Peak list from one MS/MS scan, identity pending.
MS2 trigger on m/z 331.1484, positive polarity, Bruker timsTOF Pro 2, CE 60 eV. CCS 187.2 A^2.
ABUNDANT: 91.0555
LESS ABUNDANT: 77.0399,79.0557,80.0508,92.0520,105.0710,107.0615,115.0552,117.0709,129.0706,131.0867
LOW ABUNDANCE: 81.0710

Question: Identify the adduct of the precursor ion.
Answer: [M+H]+
Question: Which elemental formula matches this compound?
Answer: C18H22N2O2S
Question: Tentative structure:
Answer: C1CCCCC1c1ccc(S(=O)(=O)NCc2ccccn2)cc1
